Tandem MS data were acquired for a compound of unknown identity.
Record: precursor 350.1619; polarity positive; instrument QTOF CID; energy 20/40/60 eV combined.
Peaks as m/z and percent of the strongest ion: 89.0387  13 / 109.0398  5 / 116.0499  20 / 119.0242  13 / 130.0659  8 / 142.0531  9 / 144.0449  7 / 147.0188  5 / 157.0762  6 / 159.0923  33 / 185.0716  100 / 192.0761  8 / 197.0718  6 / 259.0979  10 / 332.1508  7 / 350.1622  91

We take [M+H]+, so the intact neutral weighs 350.1619 - 1.0073 = 349.1546 Da.
The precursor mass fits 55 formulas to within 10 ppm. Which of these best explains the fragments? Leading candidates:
C19H19N5O2 +2.1 ppm, 100%
C17H24N3O3P -2.6 ppm, 100%
C18H24ClN3O2 -3.1 ppm, 97%
Equal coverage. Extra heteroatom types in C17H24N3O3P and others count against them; C19H19N5O2 stands (+2.1 ppm, RDBE 13).
Consistent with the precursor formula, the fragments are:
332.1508 C19H18N5O+, loss of water (H2O)
259.0979 C16H11N4+, loss of C3H9NO2
192.0761 C9H10N3O2+, loss of C10H10N2
185.0716 C11H9N2O+, loss of C8H11N3O
159.0923 C10H11N2+, loss of C9H9N3O2
142.0531 C9H6N2+, loss of C10H14N3O2
119.0242 C6H3N2O+, loss of C13H17N3O
Taken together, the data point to Cc1cc(C(=O)Nc2cccc(C(=O)N(C)C)n2)nn1-c1ccccc1 (C19H19N5O2).
